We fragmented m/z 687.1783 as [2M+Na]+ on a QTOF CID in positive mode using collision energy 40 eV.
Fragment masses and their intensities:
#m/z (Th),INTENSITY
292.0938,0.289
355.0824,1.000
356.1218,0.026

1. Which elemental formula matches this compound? C15H16N4O3S
